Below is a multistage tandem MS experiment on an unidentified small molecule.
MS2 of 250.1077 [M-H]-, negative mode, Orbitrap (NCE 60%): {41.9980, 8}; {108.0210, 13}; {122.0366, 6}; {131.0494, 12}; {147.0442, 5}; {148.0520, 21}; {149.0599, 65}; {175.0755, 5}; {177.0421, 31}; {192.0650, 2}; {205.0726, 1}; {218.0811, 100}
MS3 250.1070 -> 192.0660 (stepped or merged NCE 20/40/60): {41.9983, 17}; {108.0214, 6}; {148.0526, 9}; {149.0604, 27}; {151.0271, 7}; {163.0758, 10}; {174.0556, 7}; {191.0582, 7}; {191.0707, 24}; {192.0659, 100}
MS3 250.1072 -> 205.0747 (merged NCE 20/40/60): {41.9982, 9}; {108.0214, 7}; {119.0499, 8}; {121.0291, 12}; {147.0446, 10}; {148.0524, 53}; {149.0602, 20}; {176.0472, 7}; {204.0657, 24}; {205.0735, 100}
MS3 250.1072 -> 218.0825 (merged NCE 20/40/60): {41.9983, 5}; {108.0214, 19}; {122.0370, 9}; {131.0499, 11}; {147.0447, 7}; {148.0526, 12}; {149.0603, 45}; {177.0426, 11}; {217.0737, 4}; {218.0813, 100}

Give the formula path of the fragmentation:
C13H16NO4- -(C3H6O)-> C10H10NO3-
C13H16NO4- -(C2H5O)-> C11H11NO3-
C13H16NO4- -(CH4O)-> C12H12NO3-
1. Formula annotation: C13H17NO4
2. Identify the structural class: Benzenoids > Benzene and substituted derivatives > Benzoic acids and derivatives
3. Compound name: Alibendol
4. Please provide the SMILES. C=CCc1cc(OC)c(O)c(C(=O)NCCO)c1
